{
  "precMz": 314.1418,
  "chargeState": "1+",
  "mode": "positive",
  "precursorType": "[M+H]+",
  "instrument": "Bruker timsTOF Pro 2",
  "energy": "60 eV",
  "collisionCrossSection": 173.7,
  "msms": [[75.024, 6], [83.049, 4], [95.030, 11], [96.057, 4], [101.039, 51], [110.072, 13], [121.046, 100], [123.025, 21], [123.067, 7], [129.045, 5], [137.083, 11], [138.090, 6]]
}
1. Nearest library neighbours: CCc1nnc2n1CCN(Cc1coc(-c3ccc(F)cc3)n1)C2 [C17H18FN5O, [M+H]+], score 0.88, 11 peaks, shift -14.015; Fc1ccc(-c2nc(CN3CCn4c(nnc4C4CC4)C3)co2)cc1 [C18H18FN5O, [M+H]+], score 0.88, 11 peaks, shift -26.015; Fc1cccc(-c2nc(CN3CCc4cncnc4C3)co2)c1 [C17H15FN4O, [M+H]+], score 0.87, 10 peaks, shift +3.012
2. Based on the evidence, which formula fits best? C16H16FN5O
3. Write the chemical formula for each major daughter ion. 95.030 C6H4F+
4. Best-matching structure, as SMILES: Cc1nnc2n1CCN(Cc1ncc(-c3ccc(F)cc3)o1)C2
